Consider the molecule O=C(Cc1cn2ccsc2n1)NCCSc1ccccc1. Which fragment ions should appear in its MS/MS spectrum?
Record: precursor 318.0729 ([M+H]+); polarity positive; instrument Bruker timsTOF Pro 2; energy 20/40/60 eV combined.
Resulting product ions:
109.0110[0.45],111.0019[0.22],135.0268[0.16],137.0172[1.00],137.0424[0.49],165.0121[0.22],208.0546[0.11],318.0738[0.68]
Ion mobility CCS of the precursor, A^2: 173.9
